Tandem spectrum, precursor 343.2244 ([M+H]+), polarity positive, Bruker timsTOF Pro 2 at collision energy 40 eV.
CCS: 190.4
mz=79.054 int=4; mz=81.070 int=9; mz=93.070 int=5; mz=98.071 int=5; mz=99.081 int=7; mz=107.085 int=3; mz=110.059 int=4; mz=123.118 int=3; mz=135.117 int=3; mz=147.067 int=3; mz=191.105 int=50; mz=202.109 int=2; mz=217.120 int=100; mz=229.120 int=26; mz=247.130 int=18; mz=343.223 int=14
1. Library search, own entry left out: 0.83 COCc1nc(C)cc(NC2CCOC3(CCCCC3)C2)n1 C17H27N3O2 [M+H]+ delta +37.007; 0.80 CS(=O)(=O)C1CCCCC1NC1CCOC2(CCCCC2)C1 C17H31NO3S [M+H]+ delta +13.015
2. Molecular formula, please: C18H26N6O
3. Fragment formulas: 247.130 C11H15N6O+, 229.120 C11H13N6+, 217.120 C10H13N6+, 191.105 C8H11N6+, 81.070 C6H9+
4. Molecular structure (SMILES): c1nc(NC2CCOC3(CCCCC3)C2)cc(-n2nc(C)cc2N)n1
